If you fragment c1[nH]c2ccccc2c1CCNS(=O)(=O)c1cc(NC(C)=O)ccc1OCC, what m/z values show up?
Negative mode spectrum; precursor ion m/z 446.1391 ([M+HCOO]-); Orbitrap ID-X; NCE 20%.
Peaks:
>30%: 400.132
5-30%: 257.058 / 194.081 / 136.075 / 195.084
